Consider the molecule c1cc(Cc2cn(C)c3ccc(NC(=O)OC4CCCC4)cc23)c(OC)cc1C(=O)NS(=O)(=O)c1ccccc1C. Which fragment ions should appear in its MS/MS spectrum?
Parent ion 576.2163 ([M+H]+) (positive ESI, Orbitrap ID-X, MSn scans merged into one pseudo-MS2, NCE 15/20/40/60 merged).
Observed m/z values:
# less abundant [5-30%]
146.0837
# abundant [30-100%]
355.1282	265.1331	185.0708	165.0546	159.0915	137.0596	135.0439	119.0490	107.0490	93.0698	91.0541
